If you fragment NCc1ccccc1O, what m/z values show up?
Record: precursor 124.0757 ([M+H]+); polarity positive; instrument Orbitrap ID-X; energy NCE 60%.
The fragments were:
Tall [above 30% of base peak]: 79.0538 [C6H7+]; 95.0487 [C6H7O+]. Medium [5-30%]: 51.0227; 53.0383; 77.0382 [C6H5+]; 107.0487 [C7H7O+].
